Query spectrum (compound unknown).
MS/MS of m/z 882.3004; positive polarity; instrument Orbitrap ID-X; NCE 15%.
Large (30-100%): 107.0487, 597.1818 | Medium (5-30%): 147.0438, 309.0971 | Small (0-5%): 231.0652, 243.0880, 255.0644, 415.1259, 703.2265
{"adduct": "[M+NH4]+", "formula": "C40H48O21", "smiles": "CC(C)CC1(C(=O)OCc2ccc(OC3OC(CO)C(O)C(O)C3O)cc2)CC(=O)OC(C(=O)O)CC(=O)OCC2OC(O1)C(OC(=O)C=Cc1ccc(O)cc1)C(O)C2O"}
